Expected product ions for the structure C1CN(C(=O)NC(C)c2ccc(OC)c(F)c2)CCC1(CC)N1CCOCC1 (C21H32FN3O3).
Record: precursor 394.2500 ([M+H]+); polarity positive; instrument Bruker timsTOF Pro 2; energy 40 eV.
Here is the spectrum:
    ProductMz    norm. int.
       88.076             5
       96.081             7
      112.112             6
      138.048             2
      138.092            10
      153.072           100
      155.118            18
CCS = 186.4
